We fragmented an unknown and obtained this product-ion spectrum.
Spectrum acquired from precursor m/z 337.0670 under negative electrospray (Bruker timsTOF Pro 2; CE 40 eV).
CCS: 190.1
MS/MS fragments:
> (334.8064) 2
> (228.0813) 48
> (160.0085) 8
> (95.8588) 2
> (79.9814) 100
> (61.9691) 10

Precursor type [M-H]-; M(neutral) = 337.0670 + 1.0073 = 338.0743 Da.
Accurate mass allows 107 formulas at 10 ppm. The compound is C15H15FN2O4S (+1.8 ppm, 9 rings plus double bonds).
The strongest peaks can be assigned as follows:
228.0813 C14H11FNO-, loss of CH3NO3S
79.9814 H2NO2S-, loss of C15H12FNO2
61.9691 NOS-, loss of C15H14FNO3
Which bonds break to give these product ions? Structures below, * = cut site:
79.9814 *S(N)(=O)=O
Everything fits N(C(=O)c1cc(S(N)(=O)=O)c(C)o1)c1ccc(C2CC2)c(F)c1, a C15H15FN2O4S molecule.
